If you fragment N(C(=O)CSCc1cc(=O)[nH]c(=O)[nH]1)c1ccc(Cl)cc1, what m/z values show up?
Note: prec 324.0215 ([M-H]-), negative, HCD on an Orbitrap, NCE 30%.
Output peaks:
TALL, above 30% of base peak: [125.0349 [C5H5N2O2-] / 197.9777 [C8H5ClNOS-] / 247.0271 / 290.0332]
MEDIUM, 5-30%: [41.9980 [CNO-] / 154.9913 / 155.9992 / 162.0012 [C8H4NOS-] / 163.0141 / 164.9976 / 169.9833 [C7H5ClNS-]]
SHORT, below 5%: [126.0117 [C6H5ClN-] / 275.0101]
